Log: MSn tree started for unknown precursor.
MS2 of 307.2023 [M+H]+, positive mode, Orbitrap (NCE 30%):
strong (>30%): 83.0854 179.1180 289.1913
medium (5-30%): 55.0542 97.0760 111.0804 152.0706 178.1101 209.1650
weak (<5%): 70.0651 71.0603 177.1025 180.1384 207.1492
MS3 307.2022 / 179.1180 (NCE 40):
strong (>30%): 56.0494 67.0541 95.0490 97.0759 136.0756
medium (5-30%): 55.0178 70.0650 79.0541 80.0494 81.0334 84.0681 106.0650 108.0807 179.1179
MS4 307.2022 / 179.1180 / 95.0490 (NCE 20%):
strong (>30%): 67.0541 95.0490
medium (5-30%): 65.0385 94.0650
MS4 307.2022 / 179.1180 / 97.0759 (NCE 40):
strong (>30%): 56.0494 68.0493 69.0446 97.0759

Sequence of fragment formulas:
C17H27N2O3+, minus C7H12O2 gives C10H15N2O+, minus C4H8N2 gives C6H7O+
C17H27N2O3+, minus C7H12O2 gives C10H15N2O+, minus C5H6O gives C5H9N2+
Which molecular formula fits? C17H26N2O3. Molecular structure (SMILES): O=C(C1CCCCC1)N1CCN(CC(O)c2ccco2)CC1.
